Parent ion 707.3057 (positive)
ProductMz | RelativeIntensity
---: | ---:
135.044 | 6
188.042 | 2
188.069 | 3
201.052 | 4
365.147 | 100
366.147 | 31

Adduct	[2M+Na]+
Formula	C19H22N2O4
Groups	urea; benzene ring
Smiles	CCOc1cccc(CNC(=O)N(C)Cc2ccc3c(c2)OCO3)c1
Instrument	Bruker timsTOF Pro 2
Collision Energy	60 eV
Ccs	252.9
